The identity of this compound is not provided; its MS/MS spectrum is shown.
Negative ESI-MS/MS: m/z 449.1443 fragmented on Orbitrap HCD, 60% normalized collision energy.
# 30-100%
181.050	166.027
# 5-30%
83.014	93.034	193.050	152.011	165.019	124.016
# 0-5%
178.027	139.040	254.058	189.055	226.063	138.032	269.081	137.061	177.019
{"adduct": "[M-H]-", "formula": "C22H26O10", "groups": "ketone; phenol; alcohol; methoxy; glycoside; benzene ring", "smiles": "C(=O)(CCc1ccc(OC)cc1)c1c(O)cc(O)cc1OC1OC(CO)C(O)C(O)C1O", "reported_from": "Iryanthera sagotiana"}
